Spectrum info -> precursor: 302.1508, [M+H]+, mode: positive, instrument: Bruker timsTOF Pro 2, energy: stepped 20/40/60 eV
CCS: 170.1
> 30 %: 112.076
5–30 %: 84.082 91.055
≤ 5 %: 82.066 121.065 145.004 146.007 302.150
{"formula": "C16H19N3O3", "smiles": "COc1ccccc1Cc1noc(C2CCCC(=O)N2C)n1", "name": "6-{3-[(2-methoxyphenyl)methyl]-1,2,4-oxadiazol-5-yl}-1-methylpiperidin-2-one"}
